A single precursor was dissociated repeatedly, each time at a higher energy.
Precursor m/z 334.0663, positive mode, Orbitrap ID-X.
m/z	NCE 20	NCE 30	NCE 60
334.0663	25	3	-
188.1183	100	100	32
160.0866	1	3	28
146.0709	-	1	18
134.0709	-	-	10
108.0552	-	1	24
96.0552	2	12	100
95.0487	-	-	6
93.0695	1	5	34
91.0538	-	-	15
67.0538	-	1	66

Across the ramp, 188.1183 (C11H14N3+) is the base peak at the low end and 96.0552 (C4H6N3+) at the high end.
What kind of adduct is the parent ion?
[M+H]+
What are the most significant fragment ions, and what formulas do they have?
188.1183 C11H14N3+, 160.0866 C9H10N3+, 146.0709 C8H8N3+, 134.0709 C7H8N3+, 108.0552 C5H6N3+, 96.0552 C4H6N3+, 93.0695 C7H9+, 91.0538 C7H7+
Elemental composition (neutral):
C14H16BrN5
SMILES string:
Brc1cnn(C2CC3CCC(C2)N3c2ncccn2)c1
